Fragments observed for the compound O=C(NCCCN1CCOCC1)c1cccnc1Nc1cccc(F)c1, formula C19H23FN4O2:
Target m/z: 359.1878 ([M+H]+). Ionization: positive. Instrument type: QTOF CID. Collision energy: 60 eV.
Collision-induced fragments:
Mass: 78.034,95.030,140.050,167.061,186.060,187.067,214.078,215.062
I(rel): 4,8,4,10,5,10,9,100
label: C5H4N+,C6H4F+,-,-,C11H7FN2+,C11H8FN2+,C12H9FN3+,C12H8FN2O+
